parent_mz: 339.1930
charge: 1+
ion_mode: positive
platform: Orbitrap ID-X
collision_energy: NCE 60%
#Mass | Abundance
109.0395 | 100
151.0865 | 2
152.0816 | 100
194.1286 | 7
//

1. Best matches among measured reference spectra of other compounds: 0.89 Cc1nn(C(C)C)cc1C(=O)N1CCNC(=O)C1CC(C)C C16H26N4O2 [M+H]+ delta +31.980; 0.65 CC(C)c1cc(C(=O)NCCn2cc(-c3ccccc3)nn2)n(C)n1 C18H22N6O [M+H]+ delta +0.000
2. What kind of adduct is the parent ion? [M+H]+
3. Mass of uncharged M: 338.1855
4. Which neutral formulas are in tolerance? C18H22N6O (+0.6 ppm), C14H27FN2O6 (+1.2 ppm), C17H26F4O2 (-3.5 ppm), C16H32FO2PS (+3.7 ppm), C13H22F4N6 (+4.5 ppm); 20 CHNOPSFCl formulas within 5 ppm
5. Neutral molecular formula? C18H22N6O
6. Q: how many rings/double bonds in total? 11
7. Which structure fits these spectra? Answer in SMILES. Cc1c(C(=O)NCCn2cc(-c3ccccc3)nn2)cnn1C(C)C
